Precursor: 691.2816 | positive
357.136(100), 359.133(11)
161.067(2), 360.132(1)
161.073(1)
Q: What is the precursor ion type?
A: [2M+Na]+
Q: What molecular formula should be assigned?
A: C16H22N4O2S
Q: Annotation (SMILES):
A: O=C(NCc1csc(C(C)(C)C)n1)NCc1cccnc1OC
Q: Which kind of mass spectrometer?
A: Bruker timsTOF Pro 2
Q: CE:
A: 40 eV
Q: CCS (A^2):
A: 256.6
